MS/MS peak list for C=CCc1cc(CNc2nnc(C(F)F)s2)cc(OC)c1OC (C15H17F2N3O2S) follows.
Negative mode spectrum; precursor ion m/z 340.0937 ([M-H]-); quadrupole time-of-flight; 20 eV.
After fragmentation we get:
148.987 7, 231.114 18, 253.085 4, 268.110 7, 270.035 22, 285.058 16 [C14H11N3O2S-], 305.065 4 [C14H12FN3O2S-], 320.088 100 [C15H15FN3O2S-], 340.094 50 [C15H16F2N3O2S-].
Ion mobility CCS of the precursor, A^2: 183.6
